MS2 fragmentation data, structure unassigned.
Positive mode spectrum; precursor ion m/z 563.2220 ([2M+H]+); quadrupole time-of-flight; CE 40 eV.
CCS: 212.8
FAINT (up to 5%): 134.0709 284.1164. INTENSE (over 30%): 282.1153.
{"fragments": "282.1153 C15H13FN5+, 134.0709 C7H8N3+", "formula": "C15H12FN5", "rdbe": "12", "groups": "aniline nitrogen; nitrile; benzene ring; pyridine; aryl fluoride", "smiles": "N#Cc1c(F)cccc1NCCc1nnc2ccccn12"}
